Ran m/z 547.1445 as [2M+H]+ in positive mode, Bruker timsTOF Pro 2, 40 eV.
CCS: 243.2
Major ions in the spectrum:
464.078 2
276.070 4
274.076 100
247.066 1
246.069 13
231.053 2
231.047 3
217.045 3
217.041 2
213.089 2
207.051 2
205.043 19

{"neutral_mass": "273.0684", "formula": "C12H11N5OS", "smiles": "Cc1csc2[nH]c(C=Cc3cnnn3C)nc(=O)c12", "name": "5-methyl-2-[2-(1-methyl-1H-1,2,3-triazol-5-yl)ethenyl]-1H,4H-thieno[2,3-d]pyrimidin-4-one"}
